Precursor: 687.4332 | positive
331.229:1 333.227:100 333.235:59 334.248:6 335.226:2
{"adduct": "[2M+Na]+", "formula": "C18H28N4O2", "precursor_ion": "C36H56N8NaO4+", "instrument": "Bruker timsTOF Pro 2", "collision_energy": "20 eV", "ccs": "260.1"}
